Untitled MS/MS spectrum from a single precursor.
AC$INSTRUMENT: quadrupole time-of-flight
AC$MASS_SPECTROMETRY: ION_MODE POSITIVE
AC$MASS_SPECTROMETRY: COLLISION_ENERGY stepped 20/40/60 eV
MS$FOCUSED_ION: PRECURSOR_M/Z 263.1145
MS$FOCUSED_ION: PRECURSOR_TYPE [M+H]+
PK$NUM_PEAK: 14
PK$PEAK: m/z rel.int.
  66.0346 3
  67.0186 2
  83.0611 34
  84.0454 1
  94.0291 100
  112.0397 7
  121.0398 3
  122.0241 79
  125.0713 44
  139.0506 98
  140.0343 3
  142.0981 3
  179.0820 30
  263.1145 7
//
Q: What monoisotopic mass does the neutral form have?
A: 262.1066
Q: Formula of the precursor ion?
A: C12H15N4O3+
Q: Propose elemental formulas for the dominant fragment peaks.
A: 139.0506 C6H7N2O2+, 122.0241 C6H4NO2+, 94.0291 C5H4NO+
Q: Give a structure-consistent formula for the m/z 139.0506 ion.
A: C6H7N2O2+
Q: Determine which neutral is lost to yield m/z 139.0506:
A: C6H8N2O
Q: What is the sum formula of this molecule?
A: C12H14N4O3
Q: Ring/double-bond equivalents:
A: 8
Q: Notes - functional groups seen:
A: amide, phenol, pyridine
Q: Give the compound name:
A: 3-hydroxy-N-[2-(5-methyl-1,2,4-oxadiazol-3-yl)propan-2-yl]pyridine-2-carboxamide
Q: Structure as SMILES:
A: Cc1nc(C(C)(C)NC(=O)c2ncccc2O)no1
